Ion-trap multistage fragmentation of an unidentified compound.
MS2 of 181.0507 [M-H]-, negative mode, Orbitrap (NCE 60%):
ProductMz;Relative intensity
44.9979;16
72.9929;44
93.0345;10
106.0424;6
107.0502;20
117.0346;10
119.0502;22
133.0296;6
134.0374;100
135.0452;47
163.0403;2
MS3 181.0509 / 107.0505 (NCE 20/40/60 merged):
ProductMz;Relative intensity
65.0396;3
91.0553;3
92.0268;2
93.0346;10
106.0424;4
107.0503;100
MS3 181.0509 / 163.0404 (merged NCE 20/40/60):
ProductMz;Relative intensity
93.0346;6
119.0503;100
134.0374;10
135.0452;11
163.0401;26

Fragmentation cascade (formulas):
C9H9O4-, minus C2H2O3 gives C7H7O-
C9H9O4-, minus H2O gives C9H7O3-
{"formula": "C9H10O4", "smiles": "O=C(O)C(O)Cc1ccc(O)cc1", "name": "(+-)-3-(4-Hydroxyphenyl)lactic acid", "reported_from": "Homo sapiens"}
